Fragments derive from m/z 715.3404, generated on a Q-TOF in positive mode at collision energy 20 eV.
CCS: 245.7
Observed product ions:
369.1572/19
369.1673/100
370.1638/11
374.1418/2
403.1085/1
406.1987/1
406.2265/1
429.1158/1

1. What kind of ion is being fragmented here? [2M+Na]+
2. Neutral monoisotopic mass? 346.1753
3. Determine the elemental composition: C16H22N6O3
4. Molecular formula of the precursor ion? C32H44N12NaO6+
